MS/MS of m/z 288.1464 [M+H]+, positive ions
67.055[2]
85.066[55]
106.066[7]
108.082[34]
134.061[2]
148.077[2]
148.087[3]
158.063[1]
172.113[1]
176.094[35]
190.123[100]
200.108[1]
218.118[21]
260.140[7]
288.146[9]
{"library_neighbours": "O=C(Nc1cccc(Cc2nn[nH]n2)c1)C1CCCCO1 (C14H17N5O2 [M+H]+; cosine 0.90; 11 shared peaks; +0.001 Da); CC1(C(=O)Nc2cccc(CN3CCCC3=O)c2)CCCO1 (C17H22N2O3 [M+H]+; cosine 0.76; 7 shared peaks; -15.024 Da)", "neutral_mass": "287.1382", "candidate_formulas": "C9H20F3N5S (-0.1 ppm), C8H23Cl2N7 (-0.3 ppm), C14H17N5O2 (+3.1 ppm), C13H21NO6 (+7.8 ppm), C9H15F2N9 (-9.5 ppm); 18 CHNOPSFCl formulas within 10 ppm", "formula": "C14H17N5O2", "fragments": "218.118 C13H16NO2+, 190.123 C12H16NO+, 176.094 C8H10N5+, 108.082 C7H10N+, 85.066 C5H9O+", "rdbe": "9", "name": "rac-(2R,5R)-5-methyl-N-{3-[(2H-1,2,3,4-tetrazol-5-yl)methyl]phenyl}oxolane-2-carboxamide", "smiles": "C1CC(C)OC1C(=O)Nc1cccc(Cc2nn[nH]n2)c1", "instrument": "Bruker timsTOF Pro 2", "collision_energy": "20 eV", "ccs": "168.4"}
